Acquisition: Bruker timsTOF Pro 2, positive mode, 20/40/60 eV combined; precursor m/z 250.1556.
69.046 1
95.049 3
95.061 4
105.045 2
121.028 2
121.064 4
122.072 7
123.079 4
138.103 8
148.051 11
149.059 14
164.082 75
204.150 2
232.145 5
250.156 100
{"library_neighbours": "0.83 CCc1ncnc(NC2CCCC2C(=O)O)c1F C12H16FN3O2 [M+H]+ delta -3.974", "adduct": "[M+H]+", "formula": "C13H19N3O2", "groups": "carboxylic acid; pyrimidine", "smiles": "CC(C)c1nccc(NC2CCCC2C(=O)O)n1"}
